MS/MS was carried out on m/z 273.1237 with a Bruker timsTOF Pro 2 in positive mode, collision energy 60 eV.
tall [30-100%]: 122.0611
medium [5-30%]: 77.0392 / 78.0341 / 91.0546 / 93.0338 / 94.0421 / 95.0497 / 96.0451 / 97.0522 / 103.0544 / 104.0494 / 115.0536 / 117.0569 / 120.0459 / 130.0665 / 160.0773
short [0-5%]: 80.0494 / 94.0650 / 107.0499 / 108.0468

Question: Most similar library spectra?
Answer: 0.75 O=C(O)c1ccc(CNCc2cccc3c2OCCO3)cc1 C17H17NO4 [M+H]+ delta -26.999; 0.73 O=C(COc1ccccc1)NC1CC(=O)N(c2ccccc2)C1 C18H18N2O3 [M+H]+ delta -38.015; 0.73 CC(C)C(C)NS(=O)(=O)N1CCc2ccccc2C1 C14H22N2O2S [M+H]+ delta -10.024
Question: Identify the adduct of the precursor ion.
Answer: [M+H]+
Question: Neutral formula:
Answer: C15H16N2O3
Question: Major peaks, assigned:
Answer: 122.0611 C7H8NO+, 96.0451 C5H6NO+, 94.0421 C6H6O+
Question: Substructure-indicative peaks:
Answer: 77.0392 = phenyl
Question: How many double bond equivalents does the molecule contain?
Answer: 9
Question: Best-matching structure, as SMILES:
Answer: O=C(COc1ccc(N2CCCC2=O)cc1)NCC#C
